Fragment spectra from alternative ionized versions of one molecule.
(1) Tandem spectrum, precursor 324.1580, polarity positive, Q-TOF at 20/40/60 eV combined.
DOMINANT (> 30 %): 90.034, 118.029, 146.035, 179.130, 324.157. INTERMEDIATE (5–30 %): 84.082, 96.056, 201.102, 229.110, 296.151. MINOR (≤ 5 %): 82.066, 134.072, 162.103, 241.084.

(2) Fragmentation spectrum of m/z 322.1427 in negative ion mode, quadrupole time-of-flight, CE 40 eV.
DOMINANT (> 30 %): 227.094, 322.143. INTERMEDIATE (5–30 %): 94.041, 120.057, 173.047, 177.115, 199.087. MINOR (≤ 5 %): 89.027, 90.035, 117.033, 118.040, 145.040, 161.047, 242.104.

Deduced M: 323.1507 from 324.1580 as [M+H]+; 323.1500 from 322.1427 as [M-H]-.
1. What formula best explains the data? C16H17N7O
2. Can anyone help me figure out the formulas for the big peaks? from the [M-H]- precursor, 227.094 C12H11N4O-, 177.115 C9H13N4-, 173.047 C8H5N4O-, 120.057 C6H6N3-, 94.041 C4H4N3-
3. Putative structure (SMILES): O=C(c1ccc2[nH]nnc2c1)N1CCC(Nc2cccnn2)CC1
